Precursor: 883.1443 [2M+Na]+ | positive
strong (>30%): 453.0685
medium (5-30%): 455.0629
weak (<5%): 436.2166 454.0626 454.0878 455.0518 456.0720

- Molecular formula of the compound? C19H18N4O4S2
- Structure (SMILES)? O=C(Nc1nc(-c2ccccn2)cs1)c1cccc(S(=O)(=O)N2CCOCC2)c1
- Which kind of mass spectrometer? Bruker timsTOF Pro 2
- Collision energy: stepped 20/40/60 eV
- CCS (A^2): 281.0
